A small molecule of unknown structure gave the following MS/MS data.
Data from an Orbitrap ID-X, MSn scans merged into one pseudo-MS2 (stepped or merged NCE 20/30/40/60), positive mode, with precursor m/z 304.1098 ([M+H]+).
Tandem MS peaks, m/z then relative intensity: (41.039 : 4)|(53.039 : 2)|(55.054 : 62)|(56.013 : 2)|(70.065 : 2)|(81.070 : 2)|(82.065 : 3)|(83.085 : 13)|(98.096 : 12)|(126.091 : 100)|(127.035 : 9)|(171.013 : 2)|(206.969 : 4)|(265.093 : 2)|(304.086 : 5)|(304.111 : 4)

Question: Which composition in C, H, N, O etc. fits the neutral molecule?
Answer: C17H18ClNO2
Question: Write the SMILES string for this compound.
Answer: O=C(Oc1ccc2ccccc2c1Cl)N1CCCCCC1
Question: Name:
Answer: 1-chloro-2-naphthyl 1-azepanecarboxylate
